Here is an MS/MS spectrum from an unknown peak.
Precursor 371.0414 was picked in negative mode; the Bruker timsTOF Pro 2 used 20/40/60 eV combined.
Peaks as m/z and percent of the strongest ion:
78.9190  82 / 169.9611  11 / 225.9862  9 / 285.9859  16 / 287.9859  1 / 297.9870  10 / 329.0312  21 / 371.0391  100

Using [M-H]-, the arithmetic 371.0414 + 1.0073 gives 372.0487 Da for M.
Allowing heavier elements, C18H17BrN2O2 fits at +3.6 ppm (RDBE 11).
Annotated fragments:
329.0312 C16H14BrN2O-, loss of C2H2O
297.9870 C15H9BrNO-, loss of C3H7NO
285.9859 C14H9BrNO-, loss of C4H7NO
169.9611 C6H5BrN-, loss of C12H11NO2
78.9190 Br-, loss of C18H16N2O2; bromide
For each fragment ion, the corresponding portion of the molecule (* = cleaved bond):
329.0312 *Nc1ccc(Br)cc1C(c1ccccc1)N(*)C(=O)CC
297.9870 *CC(=O)Nc1ccc(Br)cc1C(*)c1ccccc1
285.9859 *C(=O)Nc1ccc(Br)cc1C(*)c1ccccc1
169.9611 *Nc1ccc(Br)cc1*
Assigned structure CCC(=O)N1CC(=O)Nc2ccc(Br)cc2C1c1ccccc1; molecular formula C18H17BrN2O2.
